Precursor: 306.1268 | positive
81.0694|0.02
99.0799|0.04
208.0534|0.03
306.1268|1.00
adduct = [M+H]+
formula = C15H19N3O2S
fragments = 99.0799 C6H11O+
groups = amide, thiophene, pyrazole
smiles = O=C(Cc1ccsc1)Nc1cnn(CC2CCCCO2)c1
instrument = Orbitrap ID-X
collision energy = 20% (normalized)
